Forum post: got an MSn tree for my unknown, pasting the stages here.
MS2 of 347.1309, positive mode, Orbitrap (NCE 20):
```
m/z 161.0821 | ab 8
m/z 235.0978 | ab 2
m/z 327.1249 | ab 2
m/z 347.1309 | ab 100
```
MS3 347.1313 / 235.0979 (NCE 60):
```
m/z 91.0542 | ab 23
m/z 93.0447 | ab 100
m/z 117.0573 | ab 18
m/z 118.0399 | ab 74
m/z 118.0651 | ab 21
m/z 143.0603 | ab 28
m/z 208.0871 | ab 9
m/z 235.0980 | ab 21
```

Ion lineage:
C17H17F2N4O2+, minus C3H6F2O2 gives C14H11N4+
Ion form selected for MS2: [M+H]+
What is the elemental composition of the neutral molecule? C17H16F2N4O2
Canonical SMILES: FC(F)Oc1cccc(C2CN(c3ncnc4[nH]ccc34)CCO2)c1
Common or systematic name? 2-[3-(difluoromethoxy)phenyl]-4-{7H-pyrrolo[2,3-d]pyrimidin-4-yl}morpholine
